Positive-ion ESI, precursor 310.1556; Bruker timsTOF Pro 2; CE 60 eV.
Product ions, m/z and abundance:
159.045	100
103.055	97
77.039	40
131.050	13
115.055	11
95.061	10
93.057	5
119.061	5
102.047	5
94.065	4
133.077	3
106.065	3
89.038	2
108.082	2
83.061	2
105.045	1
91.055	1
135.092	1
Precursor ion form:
[M+H]+
What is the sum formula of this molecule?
C18H19N3O2
Proper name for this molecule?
1-methyl-4-[1-(3-methyl-1-benzofuran-2-carbonyl)pyrrolidin-2-yl]-1H-pyrazole
Which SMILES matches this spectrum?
Cc1c(C(=O)N2CCCC2c2cnn(C)c2)oc2ccccc12
